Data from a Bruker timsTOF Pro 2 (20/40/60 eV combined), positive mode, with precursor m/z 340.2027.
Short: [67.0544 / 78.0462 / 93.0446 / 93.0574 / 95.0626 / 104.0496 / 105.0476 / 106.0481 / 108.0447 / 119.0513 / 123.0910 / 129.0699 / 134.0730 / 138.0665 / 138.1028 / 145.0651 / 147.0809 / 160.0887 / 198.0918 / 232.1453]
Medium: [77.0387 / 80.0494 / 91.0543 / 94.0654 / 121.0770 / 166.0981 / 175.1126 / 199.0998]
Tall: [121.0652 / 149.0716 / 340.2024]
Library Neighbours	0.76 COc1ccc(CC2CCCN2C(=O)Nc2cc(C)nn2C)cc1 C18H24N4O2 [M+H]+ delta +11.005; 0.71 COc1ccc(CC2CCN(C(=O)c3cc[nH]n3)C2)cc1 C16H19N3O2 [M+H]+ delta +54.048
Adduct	[M+H]+
Neutral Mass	339.1947
Candidate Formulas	C13H25N9S (+0.2 ppm), C20H25N3O2 (+2.2 ppm), C18H30NO3P (-2.7 ppm), C12H30ClN7S (-5.2 ppm); 29 CHNOPSFCl formulas within 10 ppm
Formula	C20H25N3O2
Precursor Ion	C20H26N3O2+
Diagnostic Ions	77.0387 = phenyl
Rdbe	10
Smiles	COc1ccc(C2(CNC(=O)c3cn(C)nc3C3CC3)CCC2)cc1
